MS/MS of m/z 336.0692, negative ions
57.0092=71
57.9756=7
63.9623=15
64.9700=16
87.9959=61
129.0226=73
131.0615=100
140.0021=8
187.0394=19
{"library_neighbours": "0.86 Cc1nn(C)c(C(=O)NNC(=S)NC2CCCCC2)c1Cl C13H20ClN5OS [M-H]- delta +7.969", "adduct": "[M-H]-", "formula": "C14H16ClN5OS", "fragments": "187.0394 C6H8ClN4O-; 140.0021 C5H3ClN3-; 129.0226 C5H6ClN2-; 57.9756 CNS-; 57.0092 CHN2O-", "rdbe": "9", "smiles": "Cc1ccc(NC(=S)NNC(=O)c2c(Cl)c(C)nn2C)cc1", "instrument": "Orbitrap ID-X", "collision_energy": "60% (normalized)"}
